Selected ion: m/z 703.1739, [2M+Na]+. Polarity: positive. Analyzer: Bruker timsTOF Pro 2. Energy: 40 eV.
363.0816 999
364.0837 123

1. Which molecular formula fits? C15H20N2O3S2
